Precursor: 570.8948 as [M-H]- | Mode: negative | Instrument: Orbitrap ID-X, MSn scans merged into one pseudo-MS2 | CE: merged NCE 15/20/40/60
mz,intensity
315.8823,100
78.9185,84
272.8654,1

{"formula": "C16H8Br2F6N6O", "fragments": "78.9185 Br-", "diagnostic_ions": "78.9185 = bromide", "smiles": "O=C(Nc1cc(C(F)(F)F)cc(C(F)(F)F)c1)Nc1c(Br)cc(Br)cc1-c1nn[nH]n1"}
